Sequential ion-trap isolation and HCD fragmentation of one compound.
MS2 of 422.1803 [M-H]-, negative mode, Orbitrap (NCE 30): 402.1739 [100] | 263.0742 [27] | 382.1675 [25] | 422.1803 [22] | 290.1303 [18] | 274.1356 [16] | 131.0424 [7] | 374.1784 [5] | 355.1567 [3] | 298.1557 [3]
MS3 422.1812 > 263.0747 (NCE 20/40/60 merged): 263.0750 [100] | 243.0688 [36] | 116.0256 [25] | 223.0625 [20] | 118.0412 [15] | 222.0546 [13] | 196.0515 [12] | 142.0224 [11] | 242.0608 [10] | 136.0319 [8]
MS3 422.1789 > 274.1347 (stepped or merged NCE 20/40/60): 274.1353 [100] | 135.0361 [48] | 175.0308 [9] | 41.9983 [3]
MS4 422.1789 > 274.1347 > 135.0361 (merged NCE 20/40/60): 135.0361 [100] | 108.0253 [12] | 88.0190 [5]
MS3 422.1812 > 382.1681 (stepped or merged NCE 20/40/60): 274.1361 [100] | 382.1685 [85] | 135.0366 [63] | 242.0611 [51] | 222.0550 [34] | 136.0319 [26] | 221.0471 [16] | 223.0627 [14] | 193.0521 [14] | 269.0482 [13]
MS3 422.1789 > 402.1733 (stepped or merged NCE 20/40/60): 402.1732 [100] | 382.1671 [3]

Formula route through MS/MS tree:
C20H23F3N5O2- -(C8H14FNO)-> C12H9F2N4O-
C20H23F3N5O2- -(F2H2)-> C20H21FN5O2-
C20H23F3N5O2- -(FH)-> C20H22F2N5O2-
1. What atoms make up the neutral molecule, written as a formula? C20H24F3N5O2
2. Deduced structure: CC1CCCCN1CC(=O)Nc1ccc(F)c(NC(=O)c2cnn(C)c2C(F)F)c1
